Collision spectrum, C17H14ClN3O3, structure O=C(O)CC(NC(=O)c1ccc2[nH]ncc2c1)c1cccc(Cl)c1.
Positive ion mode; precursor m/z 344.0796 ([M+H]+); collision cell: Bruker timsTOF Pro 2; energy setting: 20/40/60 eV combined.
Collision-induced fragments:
{77.040 [4] = C6H5+ | 90.034 [10] | 113.016 [5] = C6H6Cl+ | 117.045 [25] = C7H5N2+ | 119.061 [9] = C7H7N2+ | 140.027 [3] = C7H7ClN+ | 141.011 [7] | 145.041 [100] | 162.067 [5] = C8H8N3O+ | 166.006 [4] = C8H5ClNO+ | 284.059 [5] = C15H11ClN3O+ | 344.081 [38] = C17H15ClN3O3+}
CCS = 193.9
